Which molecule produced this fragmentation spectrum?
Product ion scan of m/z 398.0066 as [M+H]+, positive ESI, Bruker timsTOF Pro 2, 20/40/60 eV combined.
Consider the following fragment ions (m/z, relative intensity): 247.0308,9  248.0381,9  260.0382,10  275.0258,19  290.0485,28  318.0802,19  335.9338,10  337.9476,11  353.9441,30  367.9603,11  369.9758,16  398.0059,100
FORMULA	C16H16BrNO4S
SMILES	CCOc1c(Br)cc(C=Cc2ncc(C(=O)OC)s2)cc1OC
